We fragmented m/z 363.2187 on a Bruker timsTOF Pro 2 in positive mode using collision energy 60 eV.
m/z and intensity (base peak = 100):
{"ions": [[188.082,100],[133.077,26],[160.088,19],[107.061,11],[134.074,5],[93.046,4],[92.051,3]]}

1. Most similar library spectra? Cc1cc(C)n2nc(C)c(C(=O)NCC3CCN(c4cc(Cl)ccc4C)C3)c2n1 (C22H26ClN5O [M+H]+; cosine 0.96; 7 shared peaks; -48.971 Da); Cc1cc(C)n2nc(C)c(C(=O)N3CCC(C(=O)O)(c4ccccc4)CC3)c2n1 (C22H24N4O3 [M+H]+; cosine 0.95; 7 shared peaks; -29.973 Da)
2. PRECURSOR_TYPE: [M+H]+
3. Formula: C22H26N4O
4. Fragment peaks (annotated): 188.082 C10H10N3O+, 160.088 C9H10N3+
5. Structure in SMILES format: Cc1ccc(C2CC(C)N(C(=O)c3c(C)nn4c(C)cc(C)nc34)C2)cc1
